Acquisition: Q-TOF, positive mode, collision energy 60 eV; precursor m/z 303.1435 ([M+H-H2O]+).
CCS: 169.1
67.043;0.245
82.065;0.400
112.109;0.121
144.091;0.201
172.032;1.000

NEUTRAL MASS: 320.1460
CANDIDATE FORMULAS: C14H24O8 (-1.0 ppm), C17H27Cl2F (-1.9 ppm), C13H19F3N4O2 (+2.4 ppm), C8H20ClF3N8 (+5.1 ppm); 32 CHNOPSFCl formulas within 10 ppm
FORMULA: C13H19F3N4O2
FRAGMENTS: 172.032 C6H4F2N3O+, 82.065 C5H8N+, 67.043 C4H5N+
RDBE: 5
SMILES: Cn1cc(NC(=O)N(CC(C)(C)O)C2CC2)c(C(F)(F)F)n1
NAME: 3-cyclopropyl-3-(2-hydroxy-2-methylpropyl)-1-[1-methyl-3-(trifluoromethyl)-1H-pyrazol-4-yl]urea
